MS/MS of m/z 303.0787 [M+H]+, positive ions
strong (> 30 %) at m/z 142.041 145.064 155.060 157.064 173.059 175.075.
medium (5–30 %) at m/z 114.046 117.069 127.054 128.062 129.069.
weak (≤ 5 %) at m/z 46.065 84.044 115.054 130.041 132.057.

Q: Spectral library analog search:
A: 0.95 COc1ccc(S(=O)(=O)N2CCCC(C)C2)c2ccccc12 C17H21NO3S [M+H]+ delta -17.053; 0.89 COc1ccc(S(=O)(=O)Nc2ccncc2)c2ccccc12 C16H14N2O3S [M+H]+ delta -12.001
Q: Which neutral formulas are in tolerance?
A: C8H17ClFN4O3P (+1.1 ppm), C10H21Cl2N2O2P (-1.1 ppm), C18H10F4 (-1.5 ppm), C15H14N2O3S (-3.6 ppm); 29 CHNOPSFCl formulas within 5 ppm
Q: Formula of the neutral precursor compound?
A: C15H14N2O3S
Q: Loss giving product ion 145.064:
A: C5H6N2O2S
Q: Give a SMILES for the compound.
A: c1cc(OC)c2ccccc2c1S(=O)(=O)n1cnc(C)c1
Q: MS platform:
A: Orbitrap ID-X
Q: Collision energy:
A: NCE 60
